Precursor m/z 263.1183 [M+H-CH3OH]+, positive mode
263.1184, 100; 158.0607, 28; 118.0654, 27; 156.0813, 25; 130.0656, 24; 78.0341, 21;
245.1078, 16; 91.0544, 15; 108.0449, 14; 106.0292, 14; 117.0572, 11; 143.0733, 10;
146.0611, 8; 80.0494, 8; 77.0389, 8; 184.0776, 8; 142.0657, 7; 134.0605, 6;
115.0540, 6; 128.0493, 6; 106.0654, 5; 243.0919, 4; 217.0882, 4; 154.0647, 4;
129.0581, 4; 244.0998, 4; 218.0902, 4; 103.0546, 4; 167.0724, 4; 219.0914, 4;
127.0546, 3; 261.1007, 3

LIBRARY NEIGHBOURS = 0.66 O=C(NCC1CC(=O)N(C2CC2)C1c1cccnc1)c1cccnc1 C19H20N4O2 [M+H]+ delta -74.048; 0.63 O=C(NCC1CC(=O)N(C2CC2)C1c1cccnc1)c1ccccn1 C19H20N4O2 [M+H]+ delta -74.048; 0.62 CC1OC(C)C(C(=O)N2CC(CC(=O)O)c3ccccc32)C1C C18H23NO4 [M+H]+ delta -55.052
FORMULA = C18H18N2O2
SMILES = c1(NCc2ccc(-c3cccnc3)o2)ccccc1COC
NAME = 2-(methoxymethyl)-N-{[5-(pyridin-3-yl)furan-2-yl]methyl}aniline
INSTRUMENT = Bruker timsTOF Pro 2
COLLISION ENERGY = 20/40/60 eV combined
CCS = 160.4
